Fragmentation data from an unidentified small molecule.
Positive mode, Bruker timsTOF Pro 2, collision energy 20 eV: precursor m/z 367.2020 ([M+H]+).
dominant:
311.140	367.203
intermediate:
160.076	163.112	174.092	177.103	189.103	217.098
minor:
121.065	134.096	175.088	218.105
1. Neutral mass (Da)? 366.1943
2. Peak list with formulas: 311.140 C18H19N2O3+; 217.098 C12H13N2O2+; 189.103 C11H13N2O+; 177.103 C10H13N2O+; 175.088 C10H11N2O+; 174.092 C11H12NO+; 163.112 C11H15O+; 160.076 C10H10NO+
3. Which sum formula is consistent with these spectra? C22H26N2O3
4. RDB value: 11
5. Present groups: amide; benzene ring
6. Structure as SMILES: CCC(C)c1ccccc1OCC(=O)N1CCCc2c(C(N)=O)cccc21
